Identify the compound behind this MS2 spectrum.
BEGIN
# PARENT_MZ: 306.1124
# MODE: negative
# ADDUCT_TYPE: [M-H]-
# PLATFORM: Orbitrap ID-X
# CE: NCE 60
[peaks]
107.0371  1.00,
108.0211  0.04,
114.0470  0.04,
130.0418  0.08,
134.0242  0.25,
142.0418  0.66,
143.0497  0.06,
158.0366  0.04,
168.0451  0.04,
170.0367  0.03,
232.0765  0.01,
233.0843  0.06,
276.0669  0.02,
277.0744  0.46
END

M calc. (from [M-H]-): 306.1124 + 1.0073 = 307.1197 Da
Candidate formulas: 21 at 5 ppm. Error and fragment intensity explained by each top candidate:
C13H18N5O2P -0.4 ppm, 83%
C12H14FN7O2 +1.2 ppm, 83%
C19H17NO3 -3.8 ppm, 99%
C10H19FN5O3P -4.2 ppm, 99%
C11H19ClFN5O2 -4.7 ppm, 86%
Tied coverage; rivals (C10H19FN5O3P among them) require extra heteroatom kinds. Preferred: C19H17NO3, -3.8 ppm, RDBE 12.
Interpretation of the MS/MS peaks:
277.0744 C17H11NO3-, loss of C2H5
143.0497 C10H7O-, loss of C9H9NO2
142.0418 C10H6O-, loss of C9H10NO2
134.0242 C7H4NO2-, loss of C12H12O
107.0371 C6H5NO-, loss of C13H11O2
Pieces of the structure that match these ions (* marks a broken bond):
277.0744 *Oc1ccc(NC(=O)c2cc3ccccc3cc2O)cc1
143.0497 *c1cc2ccccc2cc1O
142.0418 *c1cc2ccccc2cc1O
134.0242 *Oc1ccc(NC(*)=O)cc1
These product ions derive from N(C(=O)c1cc2ccccc2cc1O)c1ccc(OCC)cc1, molecular formula C19H17NO3.
Isomers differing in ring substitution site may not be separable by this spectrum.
